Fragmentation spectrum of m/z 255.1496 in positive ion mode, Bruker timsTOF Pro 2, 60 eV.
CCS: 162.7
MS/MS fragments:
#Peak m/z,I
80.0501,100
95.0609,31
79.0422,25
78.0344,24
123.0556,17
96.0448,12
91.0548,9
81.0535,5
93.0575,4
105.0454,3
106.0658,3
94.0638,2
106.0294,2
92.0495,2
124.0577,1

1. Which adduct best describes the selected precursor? [M+H]+
2. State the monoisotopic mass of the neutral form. 254.1419
3. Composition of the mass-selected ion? C16H19N2O+
4. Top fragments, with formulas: 123.0556 C6H7N2O+, 95.0609 C5H7N2+, 80.0501 C5H6N+, 79.0422 C5H5N+, 78.0344 C5H4N+
5. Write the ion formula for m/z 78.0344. C5H4N+
6. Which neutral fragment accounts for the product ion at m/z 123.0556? C10H12
7. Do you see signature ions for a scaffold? 91.0548 = benzyl/tropylium
8. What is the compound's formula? C16H18N2O
9. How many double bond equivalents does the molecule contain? 9
10. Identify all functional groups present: amide; benzene ring; pyridine
11. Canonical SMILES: CC(CCc1ccccc1)NC(=O)c1ccncc1
12. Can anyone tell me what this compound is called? N-(4-phenylbutan-2-yl)pyridine-4-carboxamide
